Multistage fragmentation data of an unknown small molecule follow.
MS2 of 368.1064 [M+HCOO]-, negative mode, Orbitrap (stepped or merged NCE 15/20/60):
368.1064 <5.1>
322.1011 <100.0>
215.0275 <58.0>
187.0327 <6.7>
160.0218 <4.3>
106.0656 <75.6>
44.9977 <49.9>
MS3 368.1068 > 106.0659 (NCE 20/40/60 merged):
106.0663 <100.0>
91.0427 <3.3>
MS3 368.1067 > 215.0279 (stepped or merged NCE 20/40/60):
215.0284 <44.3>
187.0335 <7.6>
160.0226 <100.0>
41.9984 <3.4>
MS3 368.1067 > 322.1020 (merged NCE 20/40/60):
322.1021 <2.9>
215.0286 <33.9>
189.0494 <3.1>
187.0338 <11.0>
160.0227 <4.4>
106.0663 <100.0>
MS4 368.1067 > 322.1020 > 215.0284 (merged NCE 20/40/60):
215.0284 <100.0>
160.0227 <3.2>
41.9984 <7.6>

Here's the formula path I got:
C19H18N3O3S- -(C12H10N2O3S)-> C7H8N-
C19H18N3O3S- -(C8H11NO2)-> C11H7N2OS-
C19H18N3O3S- -(CH2O2)-> C18H16N3OS- -(C7H9N)-> C11H7N2OS-
{"formula": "C18H17N3OS", "smiles": "N(Cc1cncc(-c2ccsc2)c1)C(=O)Nc1cccc(C)c1"}
